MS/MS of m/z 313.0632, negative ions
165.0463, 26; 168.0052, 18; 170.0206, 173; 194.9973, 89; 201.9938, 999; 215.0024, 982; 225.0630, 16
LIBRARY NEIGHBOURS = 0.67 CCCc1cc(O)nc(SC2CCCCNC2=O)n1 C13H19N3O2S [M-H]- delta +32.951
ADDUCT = [M-H]-
FORMULA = C14H13F3N2OS
RDBE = 8
GROUPS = amide, nitrile, thioether, benzene ring, trifluoromethyl
SMILES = c1cc(SC(C)C(=O)NC2CC2)cc(C(F)(F)F)c1C#N
INSTRUMENT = Bruker timsTOF Pro 2
COLLISION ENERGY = 40 eV
CCS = 177.5
